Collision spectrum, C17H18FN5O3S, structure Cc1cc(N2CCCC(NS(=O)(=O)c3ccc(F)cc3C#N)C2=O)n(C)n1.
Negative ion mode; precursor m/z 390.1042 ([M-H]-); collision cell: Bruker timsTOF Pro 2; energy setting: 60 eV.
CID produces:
+ ≤ 5 % | 95.048, 110.072
++ 5–30 % | 74.003, 135.037, 183.987, 198.997
+++ > 30 % | 100.019, 120.026
